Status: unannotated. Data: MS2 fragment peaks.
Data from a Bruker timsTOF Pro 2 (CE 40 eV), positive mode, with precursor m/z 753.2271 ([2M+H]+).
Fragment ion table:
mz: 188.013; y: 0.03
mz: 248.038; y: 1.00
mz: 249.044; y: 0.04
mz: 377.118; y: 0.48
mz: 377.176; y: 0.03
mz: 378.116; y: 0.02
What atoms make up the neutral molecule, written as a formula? C18H20N2O5S
Tentative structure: COc1cc(C(=O)N2CCCC(C(=O)O)C2)ccc1OCc1cscn1
Identity: 1-{3-methoxy-4-[(1,3-thiazol-4-yl)methoxy]benzoyl}piperidine-3-carboxylic acid
